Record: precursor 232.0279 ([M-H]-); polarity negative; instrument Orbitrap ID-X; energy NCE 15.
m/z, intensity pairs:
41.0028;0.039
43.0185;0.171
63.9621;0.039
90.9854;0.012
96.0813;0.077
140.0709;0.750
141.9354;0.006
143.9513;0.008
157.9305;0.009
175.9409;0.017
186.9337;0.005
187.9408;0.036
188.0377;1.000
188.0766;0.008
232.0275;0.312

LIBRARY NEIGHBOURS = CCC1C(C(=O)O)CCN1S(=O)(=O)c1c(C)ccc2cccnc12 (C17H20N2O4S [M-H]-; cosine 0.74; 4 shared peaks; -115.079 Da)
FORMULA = C8H11NO5S
FRAGMENTS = 188.0377 C7H10NO3S-, 140.0709 C7H10NO2-, 96.0813 C6H10N-, 63.9621 O2S-, 43.0185 C2H3O-, 41.0028 C2HO-
SMILES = CC1(C)C(C(=O)O)N2C(=O)CC2S1(=O)=O
NAME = Sulbactam
